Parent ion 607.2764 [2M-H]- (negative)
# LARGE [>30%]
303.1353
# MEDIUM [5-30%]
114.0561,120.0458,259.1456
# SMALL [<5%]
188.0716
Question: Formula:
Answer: C16H20N2O4
Question: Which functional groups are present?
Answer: carboxylic acid, amide, benzene ring
Question: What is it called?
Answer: 2-cyclopropyl-2-[4-(phenylformamido)butanamido]acetic acid
Question: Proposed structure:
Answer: O=C(CCCNC(=O)c1ccccc1)NC(C(=O)O)C1CC1
Question: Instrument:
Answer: Bruker timsTOF Pro 2
Question: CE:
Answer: 20/40/60 eV combined
Question: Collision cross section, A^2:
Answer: 241.6
